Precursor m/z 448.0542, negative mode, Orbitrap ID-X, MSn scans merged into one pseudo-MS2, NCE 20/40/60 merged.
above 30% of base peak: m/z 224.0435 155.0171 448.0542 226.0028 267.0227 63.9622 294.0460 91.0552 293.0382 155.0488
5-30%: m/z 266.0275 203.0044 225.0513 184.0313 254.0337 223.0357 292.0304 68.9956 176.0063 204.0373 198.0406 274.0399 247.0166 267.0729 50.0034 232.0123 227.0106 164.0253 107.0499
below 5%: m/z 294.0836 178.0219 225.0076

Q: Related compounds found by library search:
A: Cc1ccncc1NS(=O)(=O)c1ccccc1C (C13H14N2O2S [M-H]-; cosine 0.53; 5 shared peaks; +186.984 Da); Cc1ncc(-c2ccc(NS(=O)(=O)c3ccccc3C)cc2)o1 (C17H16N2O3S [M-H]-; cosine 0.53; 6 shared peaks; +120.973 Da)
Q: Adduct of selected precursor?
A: [M-H]-
Q: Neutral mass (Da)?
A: 449.0633
Q: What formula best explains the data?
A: C18H13F6N3O2S
Q: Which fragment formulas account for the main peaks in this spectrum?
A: 294.0460 C11H6F6N3-, 292.0304 C11H4F6N3-, 254.0337 C11H4F4N3-, 224.0435 C10H5F3N3-, 203.0044 C5HF6N2-, 155.0171 C7H7O2S-, 91.0552 C7H7-, 63.9622 O2S-
Q: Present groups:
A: aniline nitrogen, sulfonamide, benzene ring, pyrazole, trifluoromethyl
Q: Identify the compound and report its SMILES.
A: Cc1ccc(S(=O)(=O)Nc2ccc(-n3nc(C(F)(F)F)cc3C(F)(F)F)cc2)cc1
Q: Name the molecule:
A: Pyr10
